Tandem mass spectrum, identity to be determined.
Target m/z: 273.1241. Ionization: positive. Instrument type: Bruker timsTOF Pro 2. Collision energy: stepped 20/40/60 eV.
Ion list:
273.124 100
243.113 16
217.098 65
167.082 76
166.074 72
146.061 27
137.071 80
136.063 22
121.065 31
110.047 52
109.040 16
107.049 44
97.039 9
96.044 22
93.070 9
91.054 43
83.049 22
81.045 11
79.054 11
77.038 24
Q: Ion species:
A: [M+H-H2O]+
Q: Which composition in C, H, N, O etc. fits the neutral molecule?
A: C15H18N2O4
Q: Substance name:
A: (4-{[5-(oxan-3-yl)-1,3,4-oxadiazol-2-yl]methoxy}phenyl)methanol
Q: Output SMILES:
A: OCc1ccc(OCc2nnc(C3CCCOC3)o2)cc1
